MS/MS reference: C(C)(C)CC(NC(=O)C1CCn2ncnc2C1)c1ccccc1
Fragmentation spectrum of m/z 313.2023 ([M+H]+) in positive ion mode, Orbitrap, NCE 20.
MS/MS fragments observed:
strong (>30%): 313.2024 167.0927 105.0698 91.0541
medium (5-30%): 147.1168
